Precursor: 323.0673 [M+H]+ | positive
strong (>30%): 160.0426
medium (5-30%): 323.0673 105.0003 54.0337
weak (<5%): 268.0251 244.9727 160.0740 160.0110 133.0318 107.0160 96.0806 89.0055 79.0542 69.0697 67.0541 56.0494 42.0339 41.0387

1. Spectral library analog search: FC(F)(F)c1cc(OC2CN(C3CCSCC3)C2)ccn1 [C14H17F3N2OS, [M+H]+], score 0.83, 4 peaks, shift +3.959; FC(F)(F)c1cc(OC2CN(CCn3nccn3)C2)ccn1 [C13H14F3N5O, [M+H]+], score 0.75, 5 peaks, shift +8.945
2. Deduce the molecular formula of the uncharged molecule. C12H13F3N2O3S
3. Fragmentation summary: 160.0426 C6H10NO2S+, 105.0003 C3H5O2S+, 54.0337 C3H4N+
4. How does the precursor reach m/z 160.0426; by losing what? C6H4F3NO
5. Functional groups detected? sulfonamide; pyridine; trifluoromethyl
6. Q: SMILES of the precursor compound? O=S(=O)(C1CC1)N1CC(Oc2ccnc(C(F)(F)F)c2)C1
7. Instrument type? Orbitrap ID-X
8. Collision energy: 20% (normalized)
